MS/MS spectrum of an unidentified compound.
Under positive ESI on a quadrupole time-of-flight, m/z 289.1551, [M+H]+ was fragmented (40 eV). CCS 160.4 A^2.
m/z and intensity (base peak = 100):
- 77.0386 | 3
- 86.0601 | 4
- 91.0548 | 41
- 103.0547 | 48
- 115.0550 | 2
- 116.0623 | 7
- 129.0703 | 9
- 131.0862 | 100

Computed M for [M+H]+: 289.1551 - 1.0073 = 288.1478
Elemental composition C16H20N2O3 (+1.5 ppm, RDBE 8), picked from 20 formulas within 10 ppm.
Main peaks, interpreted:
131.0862 C10H11+, loss of C6H10N2O3
129.0703 C10H9+, loss of C6H12N2O3
116.0623 C9H8+, loss of C7H13N2O3
103.0547 C8H7+, loss of C8H14N2O3
91.0548 C7H7+, loss of C9H14N2O3
Observed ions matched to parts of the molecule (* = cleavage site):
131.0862 *C1(c2ccccc2)CCC1
129.0703 *C1(c2ccccc2)CCC1
Result: 4-(1-phenylcyclobutanecarbonyl)morpholine-2-carboxamide | C16H20N2O3 | NC(=O)C1CN(C(=O)C2(c3ccccc3)CCC2)CCO1
